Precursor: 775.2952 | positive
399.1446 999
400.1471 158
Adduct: [2M+Na]+
Formula: C21H20N4O3
Instrument: Bruker timsTOF Pro 2
Collision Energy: 20 eV
Ccs: 250.6
